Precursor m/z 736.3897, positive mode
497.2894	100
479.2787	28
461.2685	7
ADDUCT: [M+NH4]+
FORMULA: C38H54O13
CLASS: Steroidal glycosides
NP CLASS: Terpenoids / Triterpenoids / Cucurbitane triterpenoids
GROUPS: ester, ketone, alcohol, glycoside, steroid-type tetracycle
SMILES: CC(=O)OC(C)(C)C=CC(=O)C(C)(O)C1C(O)CC2(C)C3CC=C4C(C=C(OC5OC(CO)C(O)C(O)C5O)C(=O)C4(C)C)C3(C)C(=O)CC12C
MAIN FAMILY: Cucurbitaceae
INSTRUMENT: Orbitrap ID-X
COLLISION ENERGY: 15% (normalized)
